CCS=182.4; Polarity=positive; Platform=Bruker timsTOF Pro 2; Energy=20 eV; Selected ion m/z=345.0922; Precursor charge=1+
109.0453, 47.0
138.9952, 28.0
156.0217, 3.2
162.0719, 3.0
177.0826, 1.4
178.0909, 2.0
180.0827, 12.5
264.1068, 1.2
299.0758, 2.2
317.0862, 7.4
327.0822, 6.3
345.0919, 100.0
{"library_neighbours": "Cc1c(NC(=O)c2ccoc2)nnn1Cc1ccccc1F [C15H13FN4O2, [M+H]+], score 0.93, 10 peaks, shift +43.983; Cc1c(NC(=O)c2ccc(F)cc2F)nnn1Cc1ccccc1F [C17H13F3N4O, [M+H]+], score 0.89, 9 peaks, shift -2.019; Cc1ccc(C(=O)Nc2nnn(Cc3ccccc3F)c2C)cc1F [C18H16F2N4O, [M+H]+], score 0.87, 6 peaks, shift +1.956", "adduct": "[M+H]+", "neutral_mass": "344.0840", "formula": "C17H14ClFN4O", "neutral_losses": "H2O (water) to 327.0822", "smiles": "Cc1c(NC(=O)c2cccc(Cl)c2)nnn1Cc1ccccc1F"}
